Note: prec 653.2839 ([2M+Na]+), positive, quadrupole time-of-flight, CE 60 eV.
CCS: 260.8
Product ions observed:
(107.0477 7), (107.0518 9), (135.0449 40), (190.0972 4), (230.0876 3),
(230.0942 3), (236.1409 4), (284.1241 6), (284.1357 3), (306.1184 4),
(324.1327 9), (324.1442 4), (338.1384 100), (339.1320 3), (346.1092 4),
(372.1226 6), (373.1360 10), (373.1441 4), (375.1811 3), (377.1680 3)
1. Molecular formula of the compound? C18H21NO4
2. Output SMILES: COc1cccc(C(=O)NC(c2ccccc2)C(OC)OC)c1
3. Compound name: N-(2,2-dimethoxy-1-phenylethyl)-3-methoxybenzamide
